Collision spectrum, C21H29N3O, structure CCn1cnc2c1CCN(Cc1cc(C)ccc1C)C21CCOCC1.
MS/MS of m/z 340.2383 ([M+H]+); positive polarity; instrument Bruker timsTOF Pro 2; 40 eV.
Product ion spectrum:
+++ (> 30 %):
119.086 [C9H11+] 163.123 [C10H15N2+] 193.134 [C11H17N2O+]
+ (≤ 5 %):
91.055 [C7H7+] 108.081 [C7H10N+] 123.092 [C7H11N2+] 135.092 [C8H11N2+] 148.099 [C9H12N2+] 175.123 [C11H15N2+] 241.170 [C16H21N2+] 282.197 [C18H24N3+]
